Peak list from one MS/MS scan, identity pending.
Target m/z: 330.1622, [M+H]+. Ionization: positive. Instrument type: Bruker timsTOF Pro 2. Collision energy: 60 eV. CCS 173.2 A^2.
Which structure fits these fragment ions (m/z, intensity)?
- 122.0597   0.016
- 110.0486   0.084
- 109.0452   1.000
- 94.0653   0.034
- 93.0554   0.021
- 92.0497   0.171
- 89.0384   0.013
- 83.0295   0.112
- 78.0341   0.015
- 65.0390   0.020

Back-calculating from [M+H]+, 330.1622 - 1.0073 yields a neutral mass of 329.1549 Da.
My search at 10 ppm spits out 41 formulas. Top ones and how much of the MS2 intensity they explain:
C15H21F2N3O3 -0.5 ppm, 100%
C11H20FN9S +0.9 ppm, 100%
C18H20FN3O2 +2.9 ppm, 100%
C13H21ClFN7 +5.5 ppm, 100%
C11H17F2N9O +7.6 ppm, 100%
Fragment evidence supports C18H20FN3O2 and C15H21F2N3O3 equally; accepted formula C18H20FN3O2 at +2.9 ppm with RDBE 10.
With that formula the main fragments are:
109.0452 C7H6F+, loss of C11H15N3O2; fluorobenzyl
94.0653 C6H8N+, loss of C12H13FN2O2
92.0497 C6H6N+, loss of C12H15FN2O2
Record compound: 1-cyclopropyl-1-[(2-fluorophenyl)methyl]-3-[(2-methoxypyridin-3-yl)methyl]urea [C18H20FN3O2] COc1ncccc1CNC(=O)N(Cc1ccccc1F)C1CC1
